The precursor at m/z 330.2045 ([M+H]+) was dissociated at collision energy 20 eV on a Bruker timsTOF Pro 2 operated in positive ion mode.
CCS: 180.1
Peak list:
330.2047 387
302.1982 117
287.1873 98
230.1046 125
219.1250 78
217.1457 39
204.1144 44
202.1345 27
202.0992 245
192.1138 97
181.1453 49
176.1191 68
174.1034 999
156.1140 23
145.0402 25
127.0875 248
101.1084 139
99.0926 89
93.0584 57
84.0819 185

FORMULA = C16H23N7O
SMILES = CCC(Nc1nnnn1-c1ccccc1)C(=O)N1CCCC(N)C1
